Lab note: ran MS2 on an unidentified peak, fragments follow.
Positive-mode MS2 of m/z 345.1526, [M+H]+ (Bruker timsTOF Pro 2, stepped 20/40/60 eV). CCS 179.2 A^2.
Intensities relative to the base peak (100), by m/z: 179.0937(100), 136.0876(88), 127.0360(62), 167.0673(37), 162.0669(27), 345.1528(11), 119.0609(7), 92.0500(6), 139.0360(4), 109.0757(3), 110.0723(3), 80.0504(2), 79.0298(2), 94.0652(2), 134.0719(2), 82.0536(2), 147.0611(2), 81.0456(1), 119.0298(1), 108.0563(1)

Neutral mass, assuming [M+H]+: 345.1526 - 1.0073 = 344.1453 Da.
Neutral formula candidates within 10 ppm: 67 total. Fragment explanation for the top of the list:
C13H16N10O2 -1.3 ppm, 77%
C18H18F2N4O +1.3 ppm, 96%
C15H19F3N4O2 -2.0 ppm, 96%
C10H17FN10O3 -4.6 ppm, 78%
On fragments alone C18H18F2N4O and C15H19F3N4O2 are a draw. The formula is C18H18F2N4O (+1.3 ppm, RDBE 11).
What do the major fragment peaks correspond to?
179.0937 C8H11N4O+, loss of C10H8F2
167.0673 C10H9F2+, loss of C8H10N4O
162.0669 C8H8N3O+, loss of C10H11F2N
139.0360 C8H5F2+, loss of C10H14N4O
127.0360 C7H5F2+, loss of C11H14N4O
119.0609 C7H7N2+, loss of C11H12F2N2O
Putative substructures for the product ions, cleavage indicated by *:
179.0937 *NC(=O)Nc1ccc(C2CC2)nn1
167.0673 *C1(c2c(F)cccc2F)CCC1
162.0669 *C(=O)Nc1ccc(C2CC2)nn1
119.0609 *c1ccc(C2CC2)nn1
We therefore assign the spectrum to O=C(Nc1ccc(C2CC2)nn1)NC1(c2c(F)cccc2F)CCC1, a compound of formula C18H18F2N4O.
